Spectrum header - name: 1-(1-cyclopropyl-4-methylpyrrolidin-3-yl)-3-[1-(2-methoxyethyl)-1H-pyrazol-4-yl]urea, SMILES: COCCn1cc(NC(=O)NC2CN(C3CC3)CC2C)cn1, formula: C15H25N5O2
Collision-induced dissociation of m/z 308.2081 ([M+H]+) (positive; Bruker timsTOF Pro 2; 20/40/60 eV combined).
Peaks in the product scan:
30-100%:
124.1130	141.1397	308.2090
5-30%:
82.0655	84.0813	94.0658	109.0893	167.1189	168.0771
0-5%:
122.0971	125.0720	140.0824
